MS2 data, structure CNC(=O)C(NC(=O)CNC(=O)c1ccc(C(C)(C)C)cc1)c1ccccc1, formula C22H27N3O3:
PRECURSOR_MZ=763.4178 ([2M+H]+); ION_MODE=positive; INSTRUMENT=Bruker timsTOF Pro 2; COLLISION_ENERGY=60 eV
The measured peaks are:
HIGH [over 30%]: 106.065 [C7H8N+]	120.081 [C8H10N+]	148.077 [C9H10NO+]	161.096 [C11H13O+]	165.103 [C9H13N2O+]	218.119 [C13H16NO2+] | MID [5 to 30%]: 190.122 [C12H16NO+]
Ion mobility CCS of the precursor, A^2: 288.8
